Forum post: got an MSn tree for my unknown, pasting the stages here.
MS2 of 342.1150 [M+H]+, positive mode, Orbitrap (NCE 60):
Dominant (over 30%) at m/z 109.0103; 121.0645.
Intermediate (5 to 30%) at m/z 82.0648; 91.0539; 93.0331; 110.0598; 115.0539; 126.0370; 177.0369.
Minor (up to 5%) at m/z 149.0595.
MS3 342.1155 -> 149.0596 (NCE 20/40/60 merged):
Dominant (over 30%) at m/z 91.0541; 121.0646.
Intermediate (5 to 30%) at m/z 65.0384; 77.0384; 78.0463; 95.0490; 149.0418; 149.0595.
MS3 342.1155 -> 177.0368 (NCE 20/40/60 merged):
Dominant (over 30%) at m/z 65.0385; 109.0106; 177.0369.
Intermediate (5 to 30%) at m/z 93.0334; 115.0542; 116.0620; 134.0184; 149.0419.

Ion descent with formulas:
C19H20NO3S+ -(C10H11NOS)-> C9H9O2+
C19H20NO3S+ -(C9H11NO2)-> C10H9OS+
Give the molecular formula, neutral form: C19H19NO3S
Canonical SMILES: C(NC(=O)Cc1cccc(OC)c1)C(c1ccco1)c1cccs1
